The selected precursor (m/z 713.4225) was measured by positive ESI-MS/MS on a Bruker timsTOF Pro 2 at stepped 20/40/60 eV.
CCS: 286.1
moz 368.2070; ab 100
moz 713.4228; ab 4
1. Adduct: [2M+Na]+
2. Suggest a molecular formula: C18H27N5O2
